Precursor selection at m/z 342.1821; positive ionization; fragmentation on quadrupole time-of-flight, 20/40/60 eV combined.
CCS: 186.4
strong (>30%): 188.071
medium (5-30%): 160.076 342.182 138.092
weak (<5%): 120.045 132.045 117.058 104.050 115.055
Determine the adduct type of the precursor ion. [M+H]+
State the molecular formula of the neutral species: C19H23N3O3
Compound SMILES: CC1(C)CC(c2noc(-c3ccc(N4CCCC4=O)cc3)n2)CCO1
